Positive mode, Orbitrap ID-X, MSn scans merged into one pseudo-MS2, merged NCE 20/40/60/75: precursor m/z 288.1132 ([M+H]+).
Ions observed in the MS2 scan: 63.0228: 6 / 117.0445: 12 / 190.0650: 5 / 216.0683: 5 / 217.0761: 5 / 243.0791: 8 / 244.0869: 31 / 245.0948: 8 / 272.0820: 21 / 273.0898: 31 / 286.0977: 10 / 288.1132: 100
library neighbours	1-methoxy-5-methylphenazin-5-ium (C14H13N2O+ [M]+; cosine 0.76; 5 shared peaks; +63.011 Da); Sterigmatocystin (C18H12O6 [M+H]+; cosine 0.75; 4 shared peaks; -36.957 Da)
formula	C18H13N3O
class	Organoheterocyclic compounds / Indoles and derivatives
smiles	O=c1c2cnccc2cc2n1CCc1c-2[nH]c2ccccc12
name	Parvine
main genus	Sarcocephalus
